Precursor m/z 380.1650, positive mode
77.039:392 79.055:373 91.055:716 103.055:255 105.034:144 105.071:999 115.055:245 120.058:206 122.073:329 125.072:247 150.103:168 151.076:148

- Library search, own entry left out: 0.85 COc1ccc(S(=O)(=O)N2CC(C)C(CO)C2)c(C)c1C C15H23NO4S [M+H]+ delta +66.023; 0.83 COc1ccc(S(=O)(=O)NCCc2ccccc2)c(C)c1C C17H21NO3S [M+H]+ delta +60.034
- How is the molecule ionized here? [M+H]+
- Neutral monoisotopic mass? 379.1566
- Candidate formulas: C26H21NO2 (+1.3 ppm), C18H25N3O4S (+3.0 ppm), C12H26N7O3PS (+5.7 ppm); 83 CHNOPSFCl formulas within 10 ppm
- Elemental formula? C18H25N3O4S
- Class-specific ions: 77.039 = phenyl
- Moieties: methoxy; sulfonamide; benzene ring; pyrazole
- What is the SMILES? CCn1cc(C2OCCC2NS(=O)(=O)c2ccc(OC)c(C)c2C)cn1
- Putative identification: N-[(2R,3S)-2-(1-ethyl-1H-pyrazol-4-yl)oxolan-3-yl]-4-methoxy-2,3-dimethylbenzene-1-sulfonamide
- MS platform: Bruker timsTOF Pro 2
- CE: 60 eV
- Collision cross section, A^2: 192.4
